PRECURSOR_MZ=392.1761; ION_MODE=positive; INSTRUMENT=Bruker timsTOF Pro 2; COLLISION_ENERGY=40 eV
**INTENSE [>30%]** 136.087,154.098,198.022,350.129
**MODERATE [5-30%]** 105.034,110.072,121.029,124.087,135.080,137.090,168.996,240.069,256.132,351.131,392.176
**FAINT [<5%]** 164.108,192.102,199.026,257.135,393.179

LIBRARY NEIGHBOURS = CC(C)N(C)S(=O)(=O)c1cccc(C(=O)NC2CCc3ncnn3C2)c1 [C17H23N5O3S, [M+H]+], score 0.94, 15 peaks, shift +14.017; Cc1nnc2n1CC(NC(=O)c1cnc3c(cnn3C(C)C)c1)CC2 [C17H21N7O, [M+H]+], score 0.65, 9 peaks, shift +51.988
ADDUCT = [M+H]+
CANDIDATE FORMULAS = C18H25N5O3S (+2.6 ppm), C16H22FN9S (-3.8 ppm), C16H27FN3O5P (+4.1 ppm), C12H30ClN5O5S (+8.2 ppm); 98 CHNOPSFCl formulas within 10 ppm
FORMULA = C18H25N5O3S
FRAGMENTS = 350.129 C15H20N5O3S+, 198.022 C8H8NO3S+, 168.996 C7H5O3S+, 136.087 C7H10N3+, 105.034 C7H5O+
GROUPS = amide; sulfonamide; benzene ring
SMILES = Cc1nc2n(n1)CC(NC(=O)c1cccc(S(=O)(=O)N(C)C(C)C)c1)CC2
